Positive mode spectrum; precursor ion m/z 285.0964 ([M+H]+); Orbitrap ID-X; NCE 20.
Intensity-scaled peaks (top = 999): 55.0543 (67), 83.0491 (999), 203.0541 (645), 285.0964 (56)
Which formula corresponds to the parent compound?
C12H11F3N4O
Fragmentation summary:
203.0541 C7H6F3N4+, 83.0491 C5H7O+, 55.0543 C4H7+
Annotated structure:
CC1CC1C(=O)Nc1n[nH]c2nc(C(F)(F)F)ccc12
